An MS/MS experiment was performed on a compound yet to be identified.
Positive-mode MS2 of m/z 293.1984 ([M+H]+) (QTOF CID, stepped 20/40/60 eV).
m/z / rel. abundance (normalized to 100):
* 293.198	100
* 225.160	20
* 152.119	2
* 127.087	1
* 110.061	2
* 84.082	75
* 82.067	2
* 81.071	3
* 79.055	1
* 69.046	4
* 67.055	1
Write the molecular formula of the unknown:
C15H24N4O2
2D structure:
O=C(NC1CCC(O)CC1)N1CCC(n2ccnc2)CC1
